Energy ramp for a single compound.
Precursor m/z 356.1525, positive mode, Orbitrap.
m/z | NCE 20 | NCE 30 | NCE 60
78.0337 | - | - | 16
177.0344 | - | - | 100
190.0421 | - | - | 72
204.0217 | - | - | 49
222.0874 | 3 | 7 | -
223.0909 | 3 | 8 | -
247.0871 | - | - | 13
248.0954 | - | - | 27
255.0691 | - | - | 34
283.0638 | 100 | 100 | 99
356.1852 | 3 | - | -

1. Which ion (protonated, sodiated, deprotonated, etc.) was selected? [M+H]+
2. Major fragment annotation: 283.0638 C16H12ClN2O+; 255.0691 C15H12ClN2+; 247.0871 C16H11N2O+; 78.0337 C5H4N+
3. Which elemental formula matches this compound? C20H22ClN3O
4. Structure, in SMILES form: CC(C)(C)NCc1ccc(Nc2ccnc3cc(Cl)ccc23)cc1O
5. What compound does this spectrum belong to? N-tert-butyl isoquine
